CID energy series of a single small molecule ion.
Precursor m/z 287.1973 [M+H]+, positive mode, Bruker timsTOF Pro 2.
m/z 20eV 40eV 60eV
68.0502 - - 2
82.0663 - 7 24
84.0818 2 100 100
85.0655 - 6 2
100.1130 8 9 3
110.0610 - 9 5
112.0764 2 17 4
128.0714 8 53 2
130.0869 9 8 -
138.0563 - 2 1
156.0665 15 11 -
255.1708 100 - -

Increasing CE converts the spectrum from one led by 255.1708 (C13H23N2O3+) to one led by 84.0818 (C5H10N+).
1. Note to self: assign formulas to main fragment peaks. 255.1708 C13H23N2O3+; 156.0665 C7H10NO3+; 128.0714 C6H10NO2+; 112.0764 C6H10NO+; 84.0818 C5H10N+; 82.0663 C5H8N+
2. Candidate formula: C14H26N2O4
3. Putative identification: 1-[(2-ethyl-2-methoxybutyl)carbamoyl]-3-methylpyrrolidine-3-carboxylic acid
4. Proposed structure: C(NC(=O)N1CCC(C)(C(=O)O)C1)C(CC)(CC)OC
